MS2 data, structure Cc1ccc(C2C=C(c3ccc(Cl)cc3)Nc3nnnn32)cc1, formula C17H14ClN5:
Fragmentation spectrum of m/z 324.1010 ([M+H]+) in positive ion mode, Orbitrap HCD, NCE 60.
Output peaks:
(91.054 : 32) [C7H7+] (102.046 : 33) [C8H6+] (115.054 : 81) [C9H7+]
(117.057 : 100) [C8H7N+] (117.069 : 49) (118.065 : 27) [C8H8N+]
(125.015 : 21) [C7H6Cl+] (129.069 : 16) [C10H9+] (137.015 : 83) [C8H6Cl+]
(138.010 : 48) (142.052 : 21) (142.065 : 33) [C10H8N+]
(150.010 : 26) [C8H5ClN+] (217.088 : 19) [C16H11N+] (266.073 : 35)
(267.081 : 29)
